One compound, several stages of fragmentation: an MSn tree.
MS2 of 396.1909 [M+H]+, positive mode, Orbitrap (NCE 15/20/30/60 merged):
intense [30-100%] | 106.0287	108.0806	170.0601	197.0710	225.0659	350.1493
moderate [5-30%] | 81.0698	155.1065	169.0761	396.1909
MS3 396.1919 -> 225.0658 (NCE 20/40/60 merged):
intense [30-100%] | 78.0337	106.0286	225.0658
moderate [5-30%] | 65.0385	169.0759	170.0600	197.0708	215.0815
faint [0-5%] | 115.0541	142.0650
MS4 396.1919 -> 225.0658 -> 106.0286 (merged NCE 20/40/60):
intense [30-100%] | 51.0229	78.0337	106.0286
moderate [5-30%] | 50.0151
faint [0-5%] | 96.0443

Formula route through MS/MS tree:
C22H26N3O4+ -(C9H17NO2)-> C13H9N2O2+ -(C7H5NO)-> C6H4NO+
FORMULA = C22H25N3O4
SMILES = CCOC1CC(NC(=O)c2cccc(NC(=O)c3cccnc3)c2)C12CCCO2
